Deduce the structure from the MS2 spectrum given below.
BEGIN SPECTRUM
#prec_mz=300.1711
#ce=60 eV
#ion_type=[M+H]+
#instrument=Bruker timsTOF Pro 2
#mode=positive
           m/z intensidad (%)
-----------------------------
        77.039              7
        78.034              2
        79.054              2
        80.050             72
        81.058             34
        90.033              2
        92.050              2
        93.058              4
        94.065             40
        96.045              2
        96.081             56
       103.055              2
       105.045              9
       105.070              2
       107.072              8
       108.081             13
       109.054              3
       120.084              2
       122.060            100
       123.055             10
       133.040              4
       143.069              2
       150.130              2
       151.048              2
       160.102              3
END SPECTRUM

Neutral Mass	299.1634
Formula	C17H21N3O2
Groups	amide; pyridine
Smiles	Cc1ccc(C(=O)NCc2ccnc(OCC3CC3)c2)n1C
Name	N-{[2-(cyclopropylmethoxy)pyridin-4-yl]methyl}-1,5-dimethyl-1H-pyrrole-2-carboxamide
